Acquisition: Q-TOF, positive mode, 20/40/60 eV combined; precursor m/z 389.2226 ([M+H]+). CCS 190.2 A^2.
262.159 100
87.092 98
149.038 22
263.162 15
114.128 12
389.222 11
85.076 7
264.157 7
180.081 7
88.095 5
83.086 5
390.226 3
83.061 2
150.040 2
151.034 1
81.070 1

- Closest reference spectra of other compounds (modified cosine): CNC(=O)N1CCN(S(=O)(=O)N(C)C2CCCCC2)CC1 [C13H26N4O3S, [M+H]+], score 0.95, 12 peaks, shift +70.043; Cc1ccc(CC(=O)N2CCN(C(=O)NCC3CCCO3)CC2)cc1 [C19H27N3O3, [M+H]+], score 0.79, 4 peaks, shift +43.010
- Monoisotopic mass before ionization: 388.2144
- Formulas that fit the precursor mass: C17H32N4O4S (+2.3 ppm), C20H29ClN6 (+2.8 ppm), C14H31ClF2N6O2 (-3.1 ppm), C18H33N2O5P (+6.7 ppm), C18H35ClF2O4 (-10.0 ppm); 66 CHNOPSFCl formulas within 10 ppm
- Provide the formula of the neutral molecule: C17H32N4O4S
- What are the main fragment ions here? 262.159 C11H24N3O2S+; 149.038 C4H9N2O2S+; 114.128 C7H16N+; 87.092 C4H11N2+; 85.076 C4H9N2+
- In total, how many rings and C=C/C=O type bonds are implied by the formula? 4
- Output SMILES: C1COCCC1NC(=O)N1CCN(S(=O)(=O)N(C)C2CCCCC2)CC1
